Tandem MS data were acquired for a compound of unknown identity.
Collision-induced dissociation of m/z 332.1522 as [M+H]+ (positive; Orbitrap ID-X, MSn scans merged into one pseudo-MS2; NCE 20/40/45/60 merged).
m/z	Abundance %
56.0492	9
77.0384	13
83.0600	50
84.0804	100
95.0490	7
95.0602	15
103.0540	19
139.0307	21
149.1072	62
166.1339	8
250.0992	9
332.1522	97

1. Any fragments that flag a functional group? 84.0804 = tetrahydropyridinium (piperidine type); 77.0384 = phenyl
2. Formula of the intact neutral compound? C18H22ClN3O
3. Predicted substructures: amide; benzene ring; piperidine; pyrazole; aryl chloride
4. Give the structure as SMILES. Cn1nccc1C1CCCCN1C(=O)CCc1cccc(Cl)c1
